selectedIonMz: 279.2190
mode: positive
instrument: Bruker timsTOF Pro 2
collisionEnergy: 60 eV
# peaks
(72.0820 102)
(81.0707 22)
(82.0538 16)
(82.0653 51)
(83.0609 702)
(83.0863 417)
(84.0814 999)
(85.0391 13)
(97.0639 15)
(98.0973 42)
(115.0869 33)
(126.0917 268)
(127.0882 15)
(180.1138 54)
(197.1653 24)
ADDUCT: [M+H]+
NEUTRAL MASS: 278.2107
PRECURSOR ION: C15H27N4O+
FRAGMENTS: 126.0917 C7H12NO+, 84.0814 C5H10N+, 83.0863 C6H11+, 83.0609 C4H7N2+, 72.0820 C4H10N+
FORMULA: C15H26N4O
RDBE: 5
GROUPS: urea; pyrrolidine; imidazole
SMILES: Cc1nccn1CC(C)CNC(=O)N1CCCC1(C)C
